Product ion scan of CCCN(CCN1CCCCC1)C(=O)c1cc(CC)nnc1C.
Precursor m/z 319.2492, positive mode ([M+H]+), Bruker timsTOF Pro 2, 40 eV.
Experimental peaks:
192.114  100 = C10H14N3O+ | 234.161  75 = C13H20N3O+ | 149.072  9 = C8H9N2O+ | 91.055  7 | 77.039  6 | 151.087  4 = C8H11N2O+ | 181.134  4 = C10H17N2O+ | 164.119  3 = C9H14N3+ | 112.113  2 = C7H14N+
CCS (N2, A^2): 183.0
